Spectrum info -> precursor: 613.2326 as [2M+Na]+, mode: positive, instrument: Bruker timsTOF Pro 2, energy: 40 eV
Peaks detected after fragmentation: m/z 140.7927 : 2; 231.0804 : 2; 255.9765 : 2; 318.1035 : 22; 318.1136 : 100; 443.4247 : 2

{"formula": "C15H18FNO4"}
